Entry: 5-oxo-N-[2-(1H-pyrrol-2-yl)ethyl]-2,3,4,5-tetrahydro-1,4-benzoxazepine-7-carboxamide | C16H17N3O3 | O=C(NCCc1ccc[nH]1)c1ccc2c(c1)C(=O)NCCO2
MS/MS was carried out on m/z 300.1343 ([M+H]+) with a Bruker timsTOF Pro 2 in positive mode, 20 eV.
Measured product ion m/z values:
(93.057, 2)[C6H7N+] (94.066, 100)[C6H8N+] (190.051, 77)[C10H8NO3+] (207.077, 40)[C10H11N2O3+] (283.106, 4)[C16H15N2O3+] (300.135, 15)[C16H18N3O3+]
